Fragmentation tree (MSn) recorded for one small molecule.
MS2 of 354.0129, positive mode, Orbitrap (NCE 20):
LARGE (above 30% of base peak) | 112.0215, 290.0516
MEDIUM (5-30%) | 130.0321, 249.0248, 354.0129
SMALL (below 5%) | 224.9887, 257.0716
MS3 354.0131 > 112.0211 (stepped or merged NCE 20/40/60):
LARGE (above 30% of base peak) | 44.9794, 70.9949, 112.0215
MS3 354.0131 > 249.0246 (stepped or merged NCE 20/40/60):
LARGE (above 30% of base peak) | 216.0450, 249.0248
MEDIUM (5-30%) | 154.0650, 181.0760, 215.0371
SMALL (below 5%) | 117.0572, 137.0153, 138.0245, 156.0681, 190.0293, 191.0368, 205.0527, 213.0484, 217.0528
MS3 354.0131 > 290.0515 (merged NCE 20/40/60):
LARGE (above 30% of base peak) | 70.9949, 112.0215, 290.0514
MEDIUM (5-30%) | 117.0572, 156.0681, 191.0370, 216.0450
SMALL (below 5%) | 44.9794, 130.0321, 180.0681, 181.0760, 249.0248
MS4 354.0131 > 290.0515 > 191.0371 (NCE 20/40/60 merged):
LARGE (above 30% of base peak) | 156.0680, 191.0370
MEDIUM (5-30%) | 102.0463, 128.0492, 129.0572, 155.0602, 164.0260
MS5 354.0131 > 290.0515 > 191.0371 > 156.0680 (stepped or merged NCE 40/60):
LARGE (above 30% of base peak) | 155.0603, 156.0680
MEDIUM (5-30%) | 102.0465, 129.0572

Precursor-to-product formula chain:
C14H13ClN3O2S2+ -(C9H7ClN2O2S)-> C5H6NS+
{"adduct": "[M+H]+", "formula": "C14H12ClN3O2S2", "smiles": "Cc1nc(CS(=O)(=O)c2nccn2-c2cccc(Cl)c2)cs1"}
